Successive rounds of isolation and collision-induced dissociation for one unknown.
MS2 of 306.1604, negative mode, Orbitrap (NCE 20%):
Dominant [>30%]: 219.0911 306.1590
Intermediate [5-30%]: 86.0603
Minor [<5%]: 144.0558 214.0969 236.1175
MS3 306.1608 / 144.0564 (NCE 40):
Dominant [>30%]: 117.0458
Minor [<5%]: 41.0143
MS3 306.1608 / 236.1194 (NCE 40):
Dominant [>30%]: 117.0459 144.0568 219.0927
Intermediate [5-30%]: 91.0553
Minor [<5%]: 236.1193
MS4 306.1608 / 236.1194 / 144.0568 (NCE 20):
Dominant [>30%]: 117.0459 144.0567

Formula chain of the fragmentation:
C19H20N3O-, minus C11H14O gives C8H6N3-
C19H20N3O-, minus C4H6O gives C15H14N3-, minus C7H8 gives C8H6N3-
1. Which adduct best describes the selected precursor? [M-H]-
2. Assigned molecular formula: C19H21N3O
3. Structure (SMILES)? CC(C)C(=O)NC(Cc1ccccc1)c1nc2ccccc2[nH]1
4. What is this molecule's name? N-[1-(1H-benzimidazol-2-yl)-2-phenylethyl]-2-methylpropanamide
